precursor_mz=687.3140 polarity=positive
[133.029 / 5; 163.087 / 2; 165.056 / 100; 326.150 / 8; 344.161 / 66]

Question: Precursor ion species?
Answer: [2M+H]+
Question: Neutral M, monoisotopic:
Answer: 343.1532
Question: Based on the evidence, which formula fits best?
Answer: C18H21N3O4
Question: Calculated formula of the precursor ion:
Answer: C36H43N6O8+
Question: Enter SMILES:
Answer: C1CCCC1n1ccc(C(=O)NCc2ccc(OC)c(C(=O)O)c2)n1
Question: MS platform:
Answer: Bruker timsTOF Pro 2
Question: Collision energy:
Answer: 20/40/60 eV combined
Question: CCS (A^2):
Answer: 247.7
